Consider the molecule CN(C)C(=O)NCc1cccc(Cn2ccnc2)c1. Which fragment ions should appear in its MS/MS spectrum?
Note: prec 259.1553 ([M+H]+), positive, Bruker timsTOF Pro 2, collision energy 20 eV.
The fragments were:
peak_mz	Intensity	annotation
72.0452	8	C3H6NO+
105.0705	6	C8H9+
146.0605	6	C9H8NO+
171.0921	5	C11H11N2+
191.1185	100	C11H15N2O+
214.0979	16	C12H12N3O+
259.1561	42	C14H19N4O+
Collision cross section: 159.0
